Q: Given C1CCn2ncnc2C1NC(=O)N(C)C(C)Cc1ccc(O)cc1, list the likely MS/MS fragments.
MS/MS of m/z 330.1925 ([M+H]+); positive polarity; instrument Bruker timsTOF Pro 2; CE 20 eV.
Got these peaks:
high [30-100%] at m/z 135.0809 [C9H11O+], 139.0982 [C6H11N4+], 165.0773 [C7H9N4O+], 166.1228 [C10H16NO+], 330.1928 [C17H24N5O2+].
mid [5-30%] at m/z 107.0495 [C7H7O+], 122.0716 [C6H8N3+], 192.1023 [C11H14NO2+], 196.1193 [C8H14N5O+].
